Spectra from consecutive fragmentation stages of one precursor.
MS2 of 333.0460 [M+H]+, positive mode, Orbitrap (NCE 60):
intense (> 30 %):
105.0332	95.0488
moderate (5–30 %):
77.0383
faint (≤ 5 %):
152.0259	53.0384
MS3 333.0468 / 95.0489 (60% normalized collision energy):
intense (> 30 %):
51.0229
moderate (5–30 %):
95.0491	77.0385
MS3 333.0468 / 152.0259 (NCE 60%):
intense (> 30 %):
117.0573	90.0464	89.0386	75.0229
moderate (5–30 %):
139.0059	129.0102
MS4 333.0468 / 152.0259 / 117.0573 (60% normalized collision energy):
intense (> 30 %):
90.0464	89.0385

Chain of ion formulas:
C16H14ClN2O2S+, minus C8H7NO2S gives C8H7ClN+, minus Cl gives C8H7N+
{"formula": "C16H13ClN2O2S", "smiles": "O=C(c1ccccc1)N1CC(O)N(c2ccc(Cl)cc2)C1=S"}
